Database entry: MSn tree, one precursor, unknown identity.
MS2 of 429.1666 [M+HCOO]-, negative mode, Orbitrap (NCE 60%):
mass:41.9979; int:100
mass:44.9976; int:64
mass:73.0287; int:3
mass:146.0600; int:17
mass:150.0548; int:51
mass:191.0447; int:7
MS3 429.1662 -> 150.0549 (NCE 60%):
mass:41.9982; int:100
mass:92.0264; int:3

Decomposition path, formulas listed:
C22H25N2O7- -(C14H17NO5)-> C8H8NO2-
Q: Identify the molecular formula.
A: C21H24N2O5
Q: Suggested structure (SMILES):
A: COC(=O)CCNC(=O)C(Cc1ccccc1)NC(=O)c1ccc(OC)cc1
